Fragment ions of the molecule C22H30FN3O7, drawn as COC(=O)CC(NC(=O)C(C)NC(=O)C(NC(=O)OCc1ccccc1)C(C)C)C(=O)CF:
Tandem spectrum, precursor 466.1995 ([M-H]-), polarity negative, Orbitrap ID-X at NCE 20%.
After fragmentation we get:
# High
142.0507 [C6H8NO3-] / 212.1034 [C9H14N3O3-] / 338.1342 [C15H20N3O6-] / 358.1402 [C18H20N3O5-]
# Mid
110.0245 [C5H4NO2-] / 168.0299 [C7H6NO4-] / 306.1080 / 312.1545 / 320.1233
# Low
326.1145 [C17H16N3O4-]
